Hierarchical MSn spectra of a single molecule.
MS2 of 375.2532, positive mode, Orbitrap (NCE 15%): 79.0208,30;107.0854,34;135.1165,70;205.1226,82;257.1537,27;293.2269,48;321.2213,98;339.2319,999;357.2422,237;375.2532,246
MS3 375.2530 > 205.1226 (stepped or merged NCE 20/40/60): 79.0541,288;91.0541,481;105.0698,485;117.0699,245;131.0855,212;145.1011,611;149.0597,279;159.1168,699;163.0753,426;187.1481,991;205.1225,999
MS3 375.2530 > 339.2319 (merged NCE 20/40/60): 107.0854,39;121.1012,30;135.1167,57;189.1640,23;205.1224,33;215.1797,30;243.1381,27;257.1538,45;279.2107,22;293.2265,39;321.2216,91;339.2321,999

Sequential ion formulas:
C23H35O4+ -(C10H18O2)-> C13H17O2+
C23H35O4+ -(H4O2)-> C23H31O2+
Adduct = [M+H]+
Formula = C23H34O4
Class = Steroids and steroid derivatives / Steroid lactones
Name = Uzarigenin
Smiles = CC12CCC(O)CC1CCC1C2CCC2(C)C(C3=CC(=O)OC3)CCC12O
